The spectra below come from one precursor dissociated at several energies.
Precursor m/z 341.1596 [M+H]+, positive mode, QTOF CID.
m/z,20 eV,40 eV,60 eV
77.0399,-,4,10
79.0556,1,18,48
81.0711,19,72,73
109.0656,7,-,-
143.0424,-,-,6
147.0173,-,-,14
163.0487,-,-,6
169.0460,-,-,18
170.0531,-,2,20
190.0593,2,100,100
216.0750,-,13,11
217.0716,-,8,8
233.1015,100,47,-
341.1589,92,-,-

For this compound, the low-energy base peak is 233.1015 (C9H12F3N4+) and the high-energy base peak is 190.0593 (C7H7F3N3+).
FORMULA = C16H19F3N4O
SMILES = O=C(C1CC=CCC1)N1CCN(c2nccc(C(F)(F)F)n2)CC1
